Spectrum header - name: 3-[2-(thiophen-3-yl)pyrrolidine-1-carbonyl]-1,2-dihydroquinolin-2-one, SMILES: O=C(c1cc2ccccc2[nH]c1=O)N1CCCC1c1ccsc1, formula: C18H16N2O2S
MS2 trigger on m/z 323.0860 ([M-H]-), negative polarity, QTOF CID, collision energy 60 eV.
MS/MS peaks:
data = {277.0442: 3, 150.0419: 3, 144.0461: 100, 143.0356: (3, "C9H5NO-"), 124.0202: 4, 116.0516: 37, 115.0433: (54, "C8H5N-"), 92.0540: 2}
